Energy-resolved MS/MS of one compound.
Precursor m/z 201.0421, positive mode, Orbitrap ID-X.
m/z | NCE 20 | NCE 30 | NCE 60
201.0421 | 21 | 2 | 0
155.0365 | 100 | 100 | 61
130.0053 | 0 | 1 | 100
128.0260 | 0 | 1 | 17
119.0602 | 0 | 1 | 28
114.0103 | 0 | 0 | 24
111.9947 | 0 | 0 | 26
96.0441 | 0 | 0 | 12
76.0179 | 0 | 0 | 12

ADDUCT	[M+H]+
FRAGMENTS	155.0365 C7H8ClN2+, 119.0602 C7H7N2+, 114.0103 C5H5ClN+, 111.9947 C5H3ClN+, 76.0179 C5H2N+
FORMULA	C8H9ClN2O2
SMILES	CN(CC(=O)O)c1ccc(Cl)cn1
